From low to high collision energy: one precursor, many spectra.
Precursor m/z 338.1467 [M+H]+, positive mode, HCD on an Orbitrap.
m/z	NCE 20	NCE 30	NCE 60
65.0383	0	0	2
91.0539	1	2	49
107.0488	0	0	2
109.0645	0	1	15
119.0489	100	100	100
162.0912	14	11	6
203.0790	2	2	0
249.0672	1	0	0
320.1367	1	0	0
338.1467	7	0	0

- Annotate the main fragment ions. 162.0912 C10H12NO+, 119.0489 C8H7O+, 91.0539 C7H7+
- Formula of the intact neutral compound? C17H18F3N3O
- Assigned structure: c1(C2CC2)cc(C(F)(F)F)nn1CCNC(=O)c1ccccc1C
